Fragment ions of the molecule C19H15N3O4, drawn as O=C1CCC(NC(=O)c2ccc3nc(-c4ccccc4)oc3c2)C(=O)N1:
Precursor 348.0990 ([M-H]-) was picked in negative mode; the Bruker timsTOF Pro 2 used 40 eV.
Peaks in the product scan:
major [>30%]: 128.0357, 194.0615. moderate [5-30%]: 82.0293, 237.0685, 264.0538, 277.0982, 287.0829, 305.0957, 348.0993. minor [<5%]: 153.0310, 265.0592, 275.0830, 277.0650, 330.0906.
CCS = 200.5
